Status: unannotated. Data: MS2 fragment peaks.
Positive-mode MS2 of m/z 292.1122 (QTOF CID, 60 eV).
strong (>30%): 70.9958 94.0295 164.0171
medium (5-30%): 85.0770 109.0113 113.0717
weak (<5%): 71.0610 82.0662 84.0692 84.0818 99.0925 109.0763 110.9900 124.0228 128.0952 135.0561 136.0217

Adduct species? [M+H]+
Q: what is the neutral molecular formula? C14H17N3O2S
Tentative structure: CCC1C(=O)NCCN1Cc1csc(-c2ccoc2)n1
What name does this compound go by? 3-ethyl-4-{[2-(furan-3-yl)-1,3-thiazol-4-yl]methyl}piperazin-2-one
